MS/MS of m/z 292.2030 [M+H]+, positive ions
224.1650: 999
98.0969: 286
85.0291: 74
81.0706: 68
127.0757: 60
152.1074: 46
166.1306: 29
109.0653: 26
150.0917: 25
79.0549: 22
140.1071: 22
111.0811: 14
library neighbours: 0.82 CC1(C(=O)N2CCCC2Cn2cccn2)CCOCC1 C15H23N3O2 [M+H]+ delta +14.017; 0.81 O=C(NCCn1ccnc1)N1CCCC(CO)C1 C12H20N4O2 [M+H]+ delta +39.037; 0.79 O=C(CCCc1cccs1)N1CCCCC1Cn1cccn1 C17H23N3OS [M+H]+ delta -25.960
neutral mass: 291.1947
candidate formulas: C14H30NO3P (-2.1 ppm), C16H25N3O2 (+3.6 ppm), C11H26ClN7 (+6.5 ppm), C11H23F2N7 (-8.8 ppm), C9H22FN9O (+8.9 ppm); 9 CHNOPSFCl formulas within 10 ppm
formula: C16H25N3O2
precursor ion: C16H26N3O2+
smiles: O=C(CCC1CCCO1)N1CCCCC1Cn1cccn1
instrument: Bruker timsTOF Pro 2
collision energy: 40 eV
ccs: 165.8
